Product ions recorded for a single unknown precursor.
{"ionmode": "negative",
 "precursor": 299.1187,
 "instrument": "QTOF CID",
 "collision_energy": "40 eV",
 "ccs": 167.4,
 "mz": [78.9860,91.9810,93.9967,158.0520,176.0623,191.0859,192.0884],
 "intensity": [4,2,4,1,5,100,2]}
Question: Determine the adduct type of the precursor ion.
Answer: [M-H]-
Question: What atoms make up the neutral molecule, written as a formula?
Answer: C12H20N4O3S
Question: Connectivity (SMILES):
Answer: CS(=O)(=O)NCC1CCCN(C(=O)Cn2cccn2)C1
